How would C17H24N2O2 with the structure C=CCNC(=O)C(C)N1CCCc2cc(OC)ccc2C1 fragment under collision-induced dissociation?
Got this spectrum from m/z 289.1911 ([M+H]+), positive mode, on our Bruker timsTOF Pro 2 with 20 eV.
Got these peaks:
129.1027 0.04 C6H13N2O+
135.0810 0.20 C9H11O+
141.1028 0.04 C7H13N2O+
155.1184 0.04 C8H15N2O+
161.0965 1.00 C11H13O+
204.1389 0.71 C13H18NO+
218.1547 0.05
289.1916 0.71 C17H25N2O2+
